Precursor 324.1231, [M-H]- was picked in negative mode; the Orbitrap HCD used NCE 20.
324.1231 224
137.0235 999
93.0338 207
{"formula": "C19H19NO4", "smiles": "O=C(O)c1ccc(OCCNC(=O)C2CCc3ccccc32)cc1", "name": "4-{2-[(2,3-dihydro-1H-inden-1-yl)formamido]ethoxy}benzoic acid"}
